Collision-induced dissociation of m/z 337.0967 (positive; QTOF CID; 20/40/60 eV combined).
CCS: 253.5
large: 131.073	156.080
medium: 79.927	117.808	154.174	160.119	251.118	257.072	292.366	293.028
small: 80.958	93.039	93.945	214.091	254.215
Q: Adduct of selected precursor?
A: [M+H]+
Q: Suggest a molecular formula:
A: C14H16N4O4S
Q: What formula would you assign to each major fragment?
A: 131.073 C9H9N+
Q: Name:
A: 3-(1-methyl-1H-1,2,3-triazole-5-sulfonamido)-5,6,7,8-tetrahydronaphthalene-2-carboxylic acid
Q: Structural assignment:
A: n1ncc(S(=O)(=O)Nc2cc3c(cc2C(=O)O)CCCC3)n1C
